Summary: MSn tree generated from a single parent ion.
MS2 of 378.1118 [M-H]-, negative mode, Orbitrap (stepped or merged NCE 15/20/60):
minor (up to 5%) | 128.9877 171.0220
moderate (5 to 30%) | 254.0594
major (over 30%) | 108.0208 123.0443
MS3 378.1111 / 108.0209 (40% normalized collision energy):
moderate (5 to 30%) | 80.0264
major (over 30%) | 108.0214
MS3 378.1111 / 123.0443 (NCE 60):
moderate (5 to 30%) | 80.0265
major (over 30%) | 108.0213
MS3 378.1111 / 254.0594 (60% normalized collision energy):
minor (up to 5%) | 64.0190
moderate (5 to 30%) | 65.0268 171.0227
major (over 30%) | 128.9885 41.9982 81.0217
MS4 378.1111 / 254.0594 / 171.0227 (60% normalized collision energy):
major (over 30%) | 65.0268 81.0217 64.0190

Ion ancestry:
C17H20N3O5S-, minus C10H13N3O3S gives C7H7O2-
C17H20N3O5S-, minus C7H8O2 gives C10H12N3O3S-, minus C4H5NO gives C6H7N2O2S-
{"formula": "C17H21N3O5S", "smiles": "COc1ccccc1OCCNS(=O)(=O)c1cc2n(c1)CCCNC2=O"}
